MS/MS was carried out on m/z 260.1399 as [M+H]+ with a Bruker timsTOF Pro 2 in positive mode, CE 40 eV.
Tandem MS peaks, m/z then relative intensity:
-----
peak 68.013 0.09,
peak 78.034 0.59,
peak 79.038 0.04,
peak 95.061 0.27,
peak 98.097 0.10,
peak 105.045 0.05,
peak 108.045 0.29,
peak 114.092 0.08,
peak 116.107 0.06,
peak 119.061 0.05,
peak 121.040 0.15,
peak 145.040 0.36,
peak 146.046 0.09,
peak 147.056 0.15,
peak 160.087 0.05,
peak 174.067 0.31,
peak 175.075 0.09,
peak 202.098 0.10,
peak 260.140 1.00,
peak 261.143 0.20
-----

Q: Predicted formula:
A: C14H17N3O2
Q: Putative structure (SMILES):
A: c1ccn2c(=O)cc(N3CC(C)OC(C)C3)nc2c1
Q: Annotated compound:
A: 2-(2,6-dimethylmorpholin-4-yl)-4H-pyrido[1,2-a]pyrimidin-4-one
